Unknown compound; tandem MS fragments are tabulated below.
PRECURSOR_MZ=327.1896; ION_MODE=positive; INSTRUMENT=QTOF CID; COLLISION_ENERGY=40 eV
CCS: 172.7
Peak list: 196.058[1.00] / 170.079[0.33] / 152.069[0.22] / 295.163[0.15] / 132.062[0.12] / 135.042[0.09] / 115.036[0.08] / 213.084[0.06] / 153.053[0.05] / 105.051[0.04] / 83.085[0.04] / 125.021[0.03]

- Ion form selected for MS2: [M+H]+
- Assigned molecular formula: C14H25F3N2O3
- Top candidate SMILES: COCCC(NC(=O)N1CCC(O)(C(F)(F)F)CC1)C(C)C
- State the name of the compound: 4-hydroxy-N-(1-methoxy-4-methylpentan-3-yl)-4-(trifluoromethyl)piperidine-1-carboxamide
